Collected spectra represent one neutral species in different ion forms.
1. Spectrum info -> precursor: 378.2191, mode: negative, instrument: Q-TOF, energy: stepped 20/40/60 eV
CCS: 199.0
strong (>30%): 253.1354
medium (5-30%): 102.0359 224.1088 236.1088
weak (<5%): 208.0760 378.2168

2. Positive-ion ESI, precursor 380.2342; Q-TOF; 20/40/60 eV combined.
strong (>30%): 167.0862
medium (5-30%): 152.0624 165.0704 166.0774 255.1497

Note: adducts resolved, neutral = 379.2264 from 378.2191 as [M-H]-, 379.2269 from 380.2342 as [M+H]+.
Molecular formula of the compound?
C23H29N3O2
Determine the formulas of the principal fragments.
from the [M+H]+ precursor, 255.1497 C16H19N2O+; 167.0862 C13H11+; 166.0774 C13H10+; 165.0704 C13H9+
What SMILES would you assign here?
O=C(CCNC(=O)NC1CCCCC1)NC(c1ccccc1)c1ccccc1
